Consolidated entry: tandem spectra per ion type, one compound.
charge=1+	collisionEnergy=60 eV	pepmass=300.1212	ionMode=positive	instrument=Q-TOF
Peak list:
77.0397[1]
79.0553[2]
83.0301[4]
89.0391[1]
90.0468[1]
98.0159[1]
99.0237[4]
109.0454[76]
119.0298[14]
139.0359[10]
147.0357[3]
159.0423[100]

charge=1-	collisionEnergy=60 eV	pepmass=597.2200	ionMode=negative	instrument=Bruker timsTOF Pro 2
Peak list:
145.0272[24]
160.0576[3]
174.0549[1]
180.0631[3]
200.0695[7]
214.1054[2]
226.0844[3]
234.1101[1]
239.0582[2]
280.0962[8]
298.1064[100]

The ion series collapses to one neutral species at 299.1139 from 300.1212 as [M+H]+, 299.1136 from 597.2200 as [2M-H]-.
Formula: C15H16F3NO2
Fragments: from the [M+H]+ precursor, 159.0423 C8H6F3+, 139.0359 C8H5F2+
Smiles: O=C(O)C1CC2CCC1N2Cc1cccc(C(F)(F)F)c1
